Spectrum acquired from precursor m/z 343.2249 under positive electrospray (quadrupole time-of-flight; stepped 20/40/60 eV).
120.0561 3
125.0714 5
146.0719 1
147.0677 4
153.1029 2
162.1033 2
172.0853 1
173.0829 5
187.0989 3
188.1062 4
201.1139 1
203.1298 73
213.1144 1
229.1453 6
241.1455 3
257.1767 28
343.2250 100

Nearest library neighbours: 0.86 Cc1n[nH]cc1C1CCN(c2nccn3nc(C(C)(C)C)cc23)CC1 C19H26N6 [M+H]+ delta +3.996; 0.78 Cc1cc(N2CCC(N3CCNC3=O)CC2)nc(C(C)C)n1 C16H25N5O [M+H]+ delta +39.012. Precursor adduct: [M+H]+. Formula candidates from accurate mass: C17H30F4O2 (-1.7 ppm), C18H26N6O (+2.4 ppm), C14H31FN2O6 (+2.9 ppm), C20H32F2S (-4.8 ppm), C17H33F3OS (-8.2 ppm); 25 CHNOPSFCl formulas within 10 ppm. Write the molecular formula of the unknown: C18H26N6O. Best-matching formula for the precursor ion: C18H27N6O+. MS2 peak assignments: 257.1767 C15H21N4+, 229.1453 C13H17N4+, 203.1298 C11H15N4+, 173.0829 C9H9N4+, 125.0714 C6H9N2O+. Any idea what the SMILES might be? CC(C)(C)c1cc2c(N3CCC(N4CCNC4=O)CC3)nccn2n1.
